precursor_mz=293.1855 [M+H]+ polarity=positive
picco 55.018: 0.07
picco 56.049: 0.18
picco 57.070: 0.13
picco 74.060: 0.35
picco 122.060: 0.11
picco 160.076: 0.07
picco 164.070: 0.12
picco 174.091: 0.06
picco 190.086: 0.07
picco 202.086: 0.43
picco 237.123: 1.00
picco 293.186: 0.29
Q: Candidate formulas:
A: C14H26F2N2S (-0.9 ppm), C16H24N2O3 (-1.6 ppm), C10H25N6O2P (+1.9 ppm), C9H24N8OS (-4.0 ppm), C16H27ClF2 (+4.4 ppm); 7 CHNOPSFCl formulas within 5 ppm
Q: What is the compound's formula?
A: C16H24N2O3
Q: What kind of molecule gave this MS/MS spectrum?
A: Organoheterocyclic compounds > Quinolines and derivatives > Hydroquinolines
Q: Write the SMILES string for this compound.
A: CC(C)(C)NCC(O)COc1cccc2c1CCC(=O)N2
Q: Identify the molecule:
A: Carteolol
Q: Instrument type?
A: Orbitrap ID-X
Q: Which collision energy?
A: merged NCE 20/30/60
